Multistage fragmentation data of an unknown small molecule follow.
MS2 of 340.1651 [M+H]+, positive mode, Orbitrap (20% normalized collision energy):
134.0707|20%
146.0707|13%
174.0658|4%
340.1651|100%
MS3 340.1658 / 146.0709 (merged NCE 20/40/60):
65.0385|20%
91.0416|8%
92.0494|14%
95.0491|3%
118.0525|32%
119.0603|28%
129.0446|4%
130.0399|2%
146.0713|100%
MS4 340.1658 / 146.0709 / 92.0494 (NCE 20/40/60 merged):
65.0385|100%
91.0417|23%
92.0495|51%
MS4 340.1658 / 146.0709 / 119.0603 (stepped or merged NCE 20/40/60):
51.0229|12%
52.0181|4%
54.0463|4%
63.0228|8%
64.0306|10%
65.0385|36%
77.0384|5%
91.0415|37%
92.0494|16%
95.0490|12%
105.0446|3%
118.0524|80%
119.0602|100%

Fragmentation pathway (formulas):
C19H22N3O3+, minus C11H14O3 gives C8H8N3+, minus C2H2N2 gives C6H6N+
C19H22N3O3+, minus C11H14O3 gives C8H8N3+, minus CHN gives C7H7N2+
Formula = C19H21N3O3
Smiles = CCCCOc1cccc(OCC(=O)Nc2nc3ccccc3[nH]2)c1
